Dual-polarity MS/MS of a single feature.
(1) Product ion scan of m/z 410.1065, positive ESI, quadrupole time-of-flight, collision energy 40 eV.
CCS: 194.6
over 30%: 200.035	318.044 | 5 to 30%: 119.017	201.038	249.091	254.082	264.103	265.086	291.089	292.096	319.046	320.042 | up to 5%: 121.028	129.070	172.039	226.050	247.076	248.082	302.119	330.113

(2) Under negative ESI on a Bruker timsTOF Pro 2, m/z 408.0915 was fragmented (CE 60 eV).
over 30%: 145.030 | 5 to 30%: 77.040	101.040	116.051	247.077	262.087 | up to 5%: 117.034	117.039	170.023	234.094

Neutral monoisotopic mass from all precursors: 409.0992 from 410.1065 as [M+H]+; 409.0988 from 408.0915 as [M-H]-.
FORMULA	C22H19NO5S
FRAGMENTS	from the [M-H]- precursor, 262.087 C17H12NO2-; 145.030 C9H5O2-; 116.051 C8H6N-; 101.040 C8H5-; 77.040 C6H5-
SMILES	Cc1ccc(C2c3c(oc4ccccc4c3=O)C(=O)N2C2CCS(=O)(=O)C2)cc1
